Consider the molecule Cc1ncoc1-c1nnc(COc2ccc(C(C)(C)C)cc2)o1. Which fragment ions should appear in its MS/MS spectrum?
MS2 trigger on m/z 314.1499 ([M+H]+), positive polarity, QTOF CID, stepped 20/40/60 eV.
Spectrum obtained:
| m/z | intensità | assegnazione |
| ----- | ----- | ----- |
| 314.1505 | 711 | C17H20N3O3+ |
| 258.0878 | 396 | C13H12N3O3+ |
| 188.1075 | 189 |  |
| 165.0534 | 860 |  |
| 164.0457 | 949 | C7H6N3O2+ |
| 135.0809 | 135 | C9H11O+ |
| 132.0448 | 201 |  |
| 110.0242 | 1000 |  |
| 108.0450 | 561 |  |
| 107.0498 | 98 | C7H7O+ |
| 105.0705 | 96 | C8H9+ |
| 82.0296 | 410 | C4H4NO+ |
CCS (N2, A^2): 181.9
